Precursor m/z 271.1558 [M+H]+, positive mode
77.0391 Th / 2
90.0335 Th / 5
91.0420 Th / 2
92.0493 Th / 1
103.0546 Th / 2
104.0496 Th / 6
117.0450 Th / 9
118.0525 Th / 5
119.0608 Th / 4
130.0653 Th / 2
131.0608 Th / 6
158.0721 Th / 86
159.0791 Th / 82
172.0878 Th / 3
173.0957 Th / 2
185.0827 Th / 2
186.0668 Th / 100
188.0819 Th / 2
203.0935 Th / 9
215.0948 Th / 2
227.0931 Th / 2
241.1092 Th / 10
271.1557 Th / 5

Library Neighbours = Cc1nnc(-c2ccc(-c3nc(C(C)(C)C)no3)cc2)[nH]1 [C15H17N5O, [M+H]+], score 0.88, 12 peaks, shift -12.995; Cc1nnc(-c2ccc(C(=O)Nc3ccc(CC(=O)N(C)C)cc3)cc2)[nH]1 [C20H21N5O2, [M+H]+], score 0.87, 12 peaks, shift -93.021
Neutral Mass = 270.1481
Formula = C15H18N4O
Precursor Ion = C15H19N4O+
Groups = amide; benzene ring
Smiles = Cc1nnc(-c2ccc(C(=O)NC3CC3(C)C)cc2)[nH]1
Instrument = Bruker timsTOF Pro 2
Collision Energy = 40 eV
Ccs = 168.0
